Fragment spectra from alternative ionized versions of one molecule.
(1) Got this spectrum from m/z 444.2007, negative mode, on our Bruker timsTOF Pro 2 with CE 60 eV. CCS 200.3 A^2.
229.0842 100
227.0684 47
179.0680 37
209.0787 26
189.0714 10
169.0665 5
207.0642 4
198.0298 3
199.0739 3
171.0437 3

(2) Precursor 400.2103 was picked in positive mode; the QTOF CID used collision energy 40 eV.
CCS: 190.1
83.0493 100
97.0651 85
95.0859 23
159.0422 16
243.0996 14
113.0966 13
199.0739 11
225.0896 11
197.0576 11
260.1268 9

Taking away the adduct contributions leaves 399.2025 from 444.2007 as [M+HCOO]-, 399.2030 from 400.2103 as [M+H]+.
1. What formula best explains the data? C21H28F3NO3
2. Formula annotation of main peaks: from the [M+HCOO]- precursor, 229.0842 C12H12F3O-, 227.0684 C12H10F3O-, 209.0787 C12H11F2O-, 198.0298 C10H5F3O-, 179.0680 C11H9F2-
3. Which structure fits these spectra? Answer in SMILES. CC(C(=O)NCC1(c2cccc(C(F)(F)F)c2)CCOCC1)C1CCOCC1
4. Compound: 2-(oxan-4-yl)-N-({4-[3-(trifluoromethyl)phenyl]oxan-4-yl}methyl)propanamide
